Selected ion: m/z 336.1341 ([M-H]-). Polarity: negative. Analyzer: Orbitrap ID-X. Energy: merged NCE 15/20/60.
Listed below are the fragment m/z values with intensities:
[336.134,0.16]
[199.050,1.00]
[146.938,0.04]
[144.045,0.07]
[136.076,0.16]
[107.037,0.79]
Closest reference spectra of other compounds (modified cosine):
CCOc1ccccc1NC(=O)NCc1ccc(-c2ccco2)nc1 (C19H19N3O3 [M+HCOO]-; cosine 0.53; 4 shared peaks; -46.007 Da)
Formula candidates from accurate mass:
C12H16FN9O2 (+0.8 ppm), C19H19N3O3 (-3.8 ppm), C16H29Cl2NS (+4.7 ppm); 26 CHNOPSFCl formulas within 5 ppm
Chemical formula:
C19H19N3O3
Rings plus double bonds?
12
Which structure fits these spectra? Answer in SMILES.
CCOc1ccc(NC(=O)NCc2ccnc(-c3ccco3)c2)cc1
